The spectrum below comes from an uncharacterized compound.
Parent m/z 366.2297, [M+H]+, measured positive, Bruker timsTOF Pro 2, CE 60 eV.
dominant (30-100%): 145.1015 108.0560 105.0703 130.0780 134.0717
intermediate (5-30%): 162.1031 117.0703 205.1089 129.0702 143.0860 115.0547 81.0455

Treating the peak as [M+H]+ leaves a neutral of 366.2297 - 1.0073 = 365.2224 Da.
Neutral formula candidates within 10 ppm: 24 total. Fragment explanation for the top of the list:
C18H28FN5O2 -0.8 ppm, 97%
C19H32N3O2P -2.2 ppm, 96%
C21H27N5O +2.4 ppm, 97%
C18H31N5OS -6.9 ppm, 97%
Fragment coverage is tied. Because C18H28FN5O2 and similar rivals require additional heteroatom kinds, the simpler C21H27N5O is chosen (+2.4 ppm; RDBE 11).
Proposed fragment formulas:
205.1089 C10H13N4O+, loss of C11H15N
162.1031 C9H12N3+, loss of C12H16N2O
145.1015 C11H13+, loss of C10H15N5O
134.0717 C7H8N3+, loss of C14H20N2O
130.0780 C10H10+, loss of C11H18N5O
129.0702 C10H9+, loss of C11H19N5O
117.0703 C9H9+, loss of C12H19N5O
108.0560 C5H6N3+, loss of C16H22N2O
105.0703 C8H9+, loss of C13H19N5O
Substructure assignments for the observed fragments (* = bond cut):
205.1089 *C(=O)NC1CCN(c2cccnn2)CC1
162.1031 *C1CCN(c2cccnn2)CC1
145.1015 *C1CCCc2ccc(C)cc21
130.0780 *c1ccc2c(c1)C(*)CCC2
Answer: C21H27N5O, Cc1ccc2c(c1)C(NC(=O)NC1CCN(c3cccnn3)CC1)CCC2
